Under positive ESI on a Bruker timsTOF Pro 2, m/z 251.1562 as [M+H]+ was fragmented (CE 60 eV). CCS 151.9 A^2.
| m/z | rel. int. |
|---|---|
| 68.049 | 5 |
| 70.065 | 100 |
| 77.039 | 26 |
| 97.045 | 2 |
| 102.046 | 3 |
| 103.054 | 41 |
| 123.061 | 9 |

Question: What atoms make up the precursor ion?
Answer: C14H20FN2O+
Question: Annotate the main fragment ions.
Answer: 123.061 C8H8F+, 103.054 C8H7+, 77.039 C6H5+, 70.065 C4H8N+, 68.049 C4H6N+
Question: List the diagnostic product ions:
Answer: 77.039 = phenyl, 70.065 = pyrrolinium (proline/pyrrolidine immonium)
Question: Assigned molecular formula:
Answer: C14H19FN2O
Question: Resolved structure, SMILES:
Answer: CN(CCc1ccccc1F)C(=O)C1CCCN1
